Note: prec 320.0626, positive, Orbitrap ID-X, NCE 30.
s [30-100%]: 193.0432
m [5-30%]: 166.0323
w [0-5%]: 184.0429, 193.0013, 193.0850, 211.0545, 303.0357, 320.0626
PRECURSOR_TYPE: [M+H]+
Mass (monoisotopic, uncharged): 319.0546
Best-fit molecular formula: C15H14ClN3OS
Note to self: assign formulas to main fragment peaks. 193.0432 C9H9N2OS+
Functional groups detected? aniline nitrogen; benzene ring; thiophene; pyrimidine; aryl chloride
Proposed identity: 2-[(2-chloroanilino)methyl]-5,6-dimethylthieno[2,3-d]pyrimidin-4(3H)-one
Deduced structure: Cc1sc2nc(CNc3ccccc3Cl)[nH]c(=O)c2c1C
